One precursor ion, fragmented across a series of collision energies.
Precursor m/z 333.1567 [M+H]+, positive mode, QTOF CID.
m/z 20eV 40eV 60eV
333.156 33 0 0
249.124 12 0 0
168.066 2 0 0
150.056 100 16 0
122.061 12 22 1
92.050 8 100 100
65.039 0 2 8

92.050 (C6H6N+) becomes the base peak at high energy, while 150.056 (C8H8NO2+) holds that role at low energy.
1. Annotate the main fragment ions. 249.124 C13H17N2O3+; 150.056 C8H8NO2+; 122.061 C7H8NO+; 92.050 C6H6N+
2. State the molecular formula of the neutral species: C16H20N4O4
3. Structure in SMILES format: COc1cc(C)cnc1C(=O)N1CC(OC)CC1c1nc(C)no1
